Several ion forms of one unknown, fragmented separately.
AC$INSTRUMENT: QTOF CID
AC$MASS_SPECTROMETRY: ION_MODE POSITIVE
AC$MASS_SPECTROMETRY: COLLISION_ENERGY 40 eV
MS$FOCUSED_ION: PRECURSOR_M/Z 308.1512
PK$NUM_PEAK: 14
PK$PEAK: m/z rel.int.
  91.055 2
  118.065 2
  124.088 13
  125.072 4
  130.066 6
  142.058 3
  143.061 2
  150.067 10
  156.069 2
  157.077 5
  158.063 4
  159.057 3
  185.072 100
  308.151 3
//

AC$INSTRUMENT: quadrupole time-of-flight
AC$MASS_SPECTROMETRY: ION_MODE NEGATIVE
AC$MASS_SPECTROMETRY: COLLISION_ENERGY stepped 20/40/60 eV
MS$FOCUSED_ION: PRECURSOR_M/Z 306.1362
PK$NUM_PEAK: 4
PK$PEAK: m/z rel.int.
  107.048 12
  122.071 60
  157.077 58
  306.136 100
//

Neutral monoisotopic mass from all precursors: 307.1439 from 308.1512 as [M+H]+, 307.1435 from 306.1362 as [M-H]-.
{"formula": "C17H17N5O", "fragments": "from the [M-H]- precursor, 157.077 C10H9N2-, 122.071 C6H8N3-", "smiles": "CCc1ncc(NC(=O)c2cnn(-c3ccccc3C)c2)cn1"}
